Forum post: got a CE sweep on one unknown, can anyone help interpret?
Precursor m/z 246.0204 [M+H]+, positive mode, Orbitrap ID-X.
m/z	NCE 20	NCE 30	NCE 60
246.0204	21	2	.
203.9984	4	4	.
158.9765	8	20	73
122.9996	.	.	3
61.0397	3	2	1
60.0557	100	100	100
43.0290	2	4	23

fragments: 158.9765 C7H5Cl2+, 60.0557 CH6N3+, 43.0290 CH3N2+
formula: C9H9Cl2N3O
smiles: NC(N)=NC(=O)Cc1c(Cl)cccc1Cl
name: guanfacine
